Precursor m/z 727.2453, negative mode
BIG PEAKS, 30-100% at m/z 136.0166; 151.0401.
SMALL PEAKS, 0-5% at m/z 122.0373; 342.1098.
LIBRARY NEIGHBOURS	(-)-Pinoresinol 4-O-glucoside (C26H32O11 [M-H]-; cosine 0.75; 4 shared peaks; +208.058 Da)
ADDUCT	[M+HCOO]-
NEUTRAL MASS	682.2473
FORMULA	C32H42O16
RDBE	12
NP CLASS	Shikimates and Phenylpropanoids / Lignans
NAME	Pinoresinol diglucoside
SMILES	COc1cc(C2OCC3C(c4ccc(OC5OC(CO)C(O)C(O)C5O)c(OC)c4)OCC23)ccc1OC1OC(CO)C(O)C(O)C1O
REPORTED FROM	Eucommia ulmoides, Sedum sarmentosum, Eleutherococcus senticosus
INSTRUMENT	Orbitrap ID-X
COLLISION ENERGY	NCE 60
